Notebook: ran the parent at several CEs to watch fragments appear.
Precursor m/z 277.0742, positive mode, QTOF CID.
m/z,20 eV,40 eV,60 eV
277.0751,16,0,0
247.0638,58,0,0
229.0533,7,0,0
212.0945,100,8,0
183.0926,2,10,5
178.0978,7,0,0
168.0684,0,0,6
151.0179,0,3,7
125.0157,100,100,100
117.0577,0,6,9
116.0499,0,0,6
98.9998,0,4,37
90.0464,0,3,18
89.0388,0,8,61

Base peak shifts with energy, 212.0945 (C13H12N2O+) first, then 125.0157 (C7H6Cl+) at the top of the ramp.
Question: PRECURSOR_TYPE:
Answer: [M+H-CH3OH]+
Question: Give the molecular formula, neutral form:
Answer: C15H17ClN2O3
Question: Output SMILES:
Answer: COC1(c2nc(Cc3ccccc3Cl)no2)CCOCC1
